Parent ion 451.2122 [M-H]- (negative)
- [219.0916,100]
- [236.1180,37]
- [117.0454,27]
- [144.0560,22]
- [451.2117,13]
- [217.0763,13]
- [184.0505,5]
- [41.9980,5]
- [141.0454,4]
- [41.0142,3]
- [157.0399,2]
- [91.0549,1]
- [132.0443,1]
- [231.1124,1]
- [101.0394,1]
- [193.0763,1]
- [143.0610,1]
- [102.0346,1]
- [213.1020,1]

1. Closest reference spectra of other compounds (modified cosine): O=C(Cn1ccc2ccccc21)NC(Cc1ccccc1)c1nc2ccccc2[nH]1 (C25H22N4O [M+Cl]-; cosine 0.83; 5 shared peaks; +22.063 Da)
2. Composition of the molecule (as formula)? C28H28N4O2
3. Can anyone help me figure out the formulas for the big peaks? 236.1180 C15H14N3-; 219.0916 C15H11N2-; 217.0763 C15H9N2-; 184.0505 C10H6N3O-; 144.0560 C8H6N3-; 141.0454 C9H5N2-; 117.0454 C7H5N2-; 41.9980 CNO-
4. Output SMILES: CC(C)C(C(=O)NC(Cc1ccccc1)c1nc2ccccc2[nH]1)N1Cc2ccccc2C1=O
5. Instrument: Orbitrap ID-X, MSn scans merged into one pseudo-MS2
6. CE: merged NCE 20/40/45/60
